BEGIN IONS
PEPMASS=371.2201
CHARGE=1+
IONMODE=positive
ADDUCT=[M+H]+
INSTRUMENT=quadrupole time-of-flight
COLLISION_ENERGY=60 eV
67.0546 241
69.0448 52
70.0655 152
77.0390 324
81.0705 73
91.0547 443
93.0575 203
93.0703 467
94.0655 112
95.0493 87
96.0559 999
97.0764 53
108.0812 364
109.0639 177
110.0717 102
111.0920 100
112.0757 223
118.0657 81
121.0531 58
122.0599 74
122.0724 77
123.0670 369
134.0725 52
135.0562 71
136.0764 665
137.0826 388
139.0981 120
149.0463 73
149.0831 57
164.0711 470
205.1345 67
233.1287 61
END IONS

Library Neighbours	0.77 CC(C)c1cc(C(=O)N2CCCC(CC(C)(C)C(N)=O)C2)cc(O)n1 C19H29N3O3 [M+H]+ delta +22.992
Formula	C19H26N6O2
Precursor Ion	C19H27N6O2+
Diagnostic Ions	70.0655 = pyrrolinium (proline/pyrrolidine immonium)
Rdbe	10
Smiles	CC(C)c1cc(C(=O)N2CCC(N(C)Cc3nccc(N)n3)C2)cc(O)n1
